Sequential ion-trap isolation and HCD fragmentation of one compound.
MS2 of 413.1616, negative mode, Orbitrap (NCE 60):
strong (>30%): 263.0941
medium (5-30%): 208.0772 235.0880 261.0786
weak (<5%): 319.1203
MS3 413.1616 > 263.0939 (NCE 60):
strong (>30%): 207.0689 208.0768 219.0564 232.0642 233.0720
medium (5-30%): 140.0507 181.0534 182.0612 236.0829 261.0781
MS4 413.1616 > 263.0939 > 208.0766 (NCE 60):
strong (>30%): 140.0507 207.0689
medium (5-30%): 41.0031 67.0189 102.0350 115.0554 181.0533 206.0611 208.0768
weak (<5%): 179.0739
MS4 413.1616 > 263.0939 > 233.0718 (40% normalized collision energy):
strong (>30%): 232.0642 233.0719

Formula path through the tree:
C24H21N4O3- -(C9H10O2)-> C15H11N4O- -(H2N2)-> C15H9N2O-
adduct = [M-H]-
formula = C24H22N4O3
smiles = CC(Oc1ccccc1)C(=O)N1CCc2c(nc3cc(-c4ccccc4)[nH]n3c2=O)C1
